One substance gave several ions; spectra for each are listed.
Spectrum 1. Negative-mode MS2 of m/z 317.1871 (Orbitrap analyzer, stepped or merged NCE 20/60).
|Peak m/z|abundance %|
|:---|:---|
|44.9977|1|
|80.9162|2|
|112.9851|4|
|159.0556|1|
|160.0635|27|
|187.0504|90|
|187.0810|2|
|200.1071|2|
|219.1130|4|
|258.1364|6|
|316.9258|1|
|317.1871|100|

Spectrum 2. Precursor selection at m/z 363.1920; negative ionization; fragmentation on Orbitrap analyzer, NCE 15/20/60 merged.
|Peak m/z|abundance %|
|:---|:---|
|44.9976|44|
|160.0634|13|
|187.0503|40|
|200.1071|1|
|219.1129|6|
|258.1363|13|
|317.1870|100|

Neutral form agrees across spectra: 318.1944 from 317.1871 as [M-H]-; 318.1938 from 363.1920 as [M+HCOO]-.
FORMULA: C18H26N2O3
FRAGMENTS: from the [M+HCOO]- precursor, 317.1870 C18H25N2O3-; 219.1129 C12H15N2O2-; 160.0634 C9H8N2O-
SMILES: CC(C)(C)CC(=O)Nc1ccc2c(c1)CCC(=O)N2CCOC
NAME: N-[1-(2-METHOXYETHYL)-2-OXO-1,2,3,4-TETRAHYDROQUINOLIN-6-YL]-3,3-DIMETHYLBUTANAMIDE
